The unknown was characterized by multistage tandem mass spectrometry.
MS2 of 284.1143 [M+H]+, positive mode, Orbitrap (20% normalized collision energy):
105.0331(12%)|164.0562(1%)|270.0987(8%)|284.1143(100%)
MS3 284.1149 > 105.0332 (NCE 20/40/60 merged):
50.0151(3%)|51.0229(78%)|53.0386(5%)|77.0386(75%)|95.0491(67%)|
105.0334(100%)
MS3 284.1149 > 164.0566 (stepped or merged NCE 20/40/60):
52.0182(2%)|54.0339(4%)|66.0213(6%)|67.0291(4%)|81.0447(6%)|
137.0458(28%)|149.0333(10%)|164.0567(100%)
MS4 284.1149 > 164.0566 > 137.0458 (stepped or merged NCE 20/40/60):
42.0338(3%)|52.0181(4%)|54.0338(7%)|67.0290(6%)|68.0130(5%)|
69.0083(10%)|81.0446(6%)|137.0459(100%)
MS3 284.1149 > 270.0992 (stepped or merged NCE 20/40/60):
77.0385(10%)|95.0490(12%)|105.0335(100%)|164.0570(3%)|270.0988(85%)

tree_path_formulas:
C14H14N5O2+ -(C8H8O)-> C6H6N5O+ -(CHN)-> C5H5N4O+
C14H14N5O2+ -(CH2)-> C13H12N5O2+
What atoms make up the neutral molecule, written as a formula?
C14H13N5O2
Output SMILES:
c1(-c2cnc(COC)nc2N)noc(-c2ccccc2)n1
